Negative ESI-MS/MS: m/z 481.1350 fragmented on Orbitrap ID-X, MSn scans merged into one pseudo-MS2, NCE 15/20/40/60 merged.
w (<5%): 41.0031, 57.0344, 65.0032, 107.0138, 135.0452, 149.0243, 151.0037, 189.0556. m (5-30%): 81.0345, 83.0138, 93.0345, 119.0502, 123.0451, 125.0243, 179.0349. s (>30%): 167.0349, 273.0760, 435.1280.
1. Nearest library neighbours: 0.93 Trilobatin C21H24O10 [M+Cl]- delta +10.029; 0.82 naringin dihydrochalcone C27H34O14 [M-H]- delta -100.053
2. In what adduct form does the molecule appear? [M+HCOO]-
3. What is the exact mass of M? 436.1369
4. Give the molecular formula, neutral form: C21H24O10
5. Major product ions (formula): 435.1280 C21H23O10-; 273.0760 C15H13O5-; 167.0349 C8H7O4-; 125.0243 C6H5O3-; 123.0451 C7H7O2-; 119.0502 C8H7O-; 83.0138 C4H3O2-; 81.0345 C5H5O-
6. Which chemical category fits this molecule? Flavonoid glycosides
7. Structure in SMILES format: O=C(CCc1ccc(O)cc1)c1c(O)cc(O)cc1OC1OC(CO)C(O)C(O)C1O
8. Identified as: Phlorizin
9. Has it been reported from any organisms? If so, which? Malus pumila, Malus domestica, Punica granatum and others
